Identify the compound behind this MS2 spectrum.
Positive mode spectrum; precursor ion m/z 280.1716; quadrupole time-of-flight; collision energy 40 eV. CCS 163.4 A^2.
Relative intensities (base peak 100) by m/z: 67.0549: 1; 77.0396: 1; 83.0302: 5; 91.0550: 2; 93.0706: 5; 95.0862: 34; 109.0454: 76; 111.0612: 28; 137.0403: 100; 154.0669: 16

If [M+H]+ is correct, the neutral compound is 280.1716 - 1.0073 = 279.1643 Da.
Accurate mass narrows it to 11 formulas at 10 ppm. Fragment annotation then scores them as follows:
C13H23F2NO3 -1.0 ppm, 63%
C16H22FNO2 +3.1 ppm, 100%
C16H25NOS -4.9 ppm, 60%
C19H21NO +7.2 ppm, 60%
The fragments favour C16H22FNO2 (+3.1 ppm; RDBE 6).
Sub-formulas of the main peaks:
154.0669 C8H9FNO+, loss of C8H14O
137.0403 C8H6FO+, loss of C8H17NO
111.0612 C7H8F+, loss of C9H15NO2
109.0454 C7H6F+, loss of C9H17NO2; fluorobenzyl
95.0862 C7H11+, loss of C9H12FNO2
Structural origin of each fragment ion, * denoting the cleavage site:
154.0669 *NC(=O)c1cc(F)ccc1C
137.0403 *C(=O)c1cc(F)ccc1C
111.0612 *c1cc(F)ccc1C
109.0454 *c1cc(F)ccc1C
Assigned: 5-fluoro-N-[4-(methoxymethyl)cyclohexyl]-2-methylbenzamide / C16H22FNO2 / COCC1CCC(NC(=O)c2cc(F)ccc2C)CC1
